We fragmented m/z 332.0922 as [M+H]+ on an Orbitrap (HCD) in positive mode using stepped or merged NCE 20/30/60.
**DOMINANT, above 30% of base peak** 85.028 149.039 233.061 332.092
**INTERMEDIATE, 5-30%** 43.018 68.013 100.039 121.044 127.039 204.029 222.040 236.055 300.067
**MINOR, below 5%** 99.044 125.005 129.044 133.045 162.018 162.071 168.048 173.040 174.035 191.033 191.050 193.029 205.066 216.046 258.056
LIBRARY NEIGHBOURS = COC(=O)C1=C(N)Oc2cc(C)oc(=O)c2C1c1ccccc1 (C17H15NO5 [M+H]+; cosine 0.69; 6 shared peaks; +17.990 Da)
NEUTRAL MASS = 331.0856
FORMULA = C17H14FNO5
FRAGMENTS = 300.067 C16H11FNO4+, 236.055 C11H10NO5+, 233.061 C13H10FO3+, 204.029 C10H6NO4+, 149.039 C9H6FO+, 127.039 C6H7O3+, 85.028 C4H5O2+, 43.018 C2H3O+
NEUTRAL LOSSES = CH4O (methanol) to 300.067
SMILES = COC(=O)C1=C(N)Oc2cc(C)oc(=O)c2C1c1ccccc1F
